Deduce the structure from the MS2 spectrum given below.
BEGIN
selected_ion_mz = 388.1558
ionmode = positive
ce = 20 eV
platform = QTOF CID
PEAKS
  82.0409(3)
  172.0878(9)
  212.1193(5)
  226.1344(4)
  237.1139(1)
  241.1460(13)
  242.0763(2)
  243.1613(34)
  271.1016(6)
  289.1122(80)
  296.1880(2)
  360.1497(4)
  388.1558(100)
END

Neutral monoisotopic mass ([M+H]+): 388.1558 - 1.0073 = 387.1485 Da
My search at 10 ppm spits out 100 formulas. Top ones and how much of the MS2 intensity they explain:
C12H24F2N5O5P +0.5 ppm, 99%
C11H20F3N7O5 +1.9 ppm, 97%
C17H21N7O2S +2.0 ppm, 100%
C15H23FN5O4P +3.5 ppm, 99%
Most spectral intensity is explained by C17H21N7O2S; it sits at +2.0 ppm with RDBE 11.
Assigned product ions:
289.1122 C14H17N4OS+, loss of C3H5N3O
243.1613 C14H19N4+, loss of C3H3N3O2S
241.1460 C14H17N4+, loss of C3H5N3O2S
226.1344 C14H16N3+, loss of C3H6N4O2S
212.1193 C13H14N3+, loss of C4H8N4O2S
172.0878 C10H10N3+, loss of C7H12N4O2S
82.0409 C3H4N3+, loss of C14H18N4O2S
Assign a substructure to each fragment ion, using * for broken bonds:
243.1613 *N1Cc2cnn(-c3ccccn3)c2CC(C)(C)C1
241.1460 *N1Cc2cnn(-c3ccccn3)c2CC(C)(C)C1
226.1344 *Cc1cnn(-c2ccccn2)c1CC(C)(C)C*
172.0878 *Cc1cnn(-c2ccccn2)c1C*
Everything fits Cn1nncc1S(=O)(=O)N1Cc2cnn(-c3ccccn3)c2CC(C)(C)C1, a C17H21N7O2S molecule.
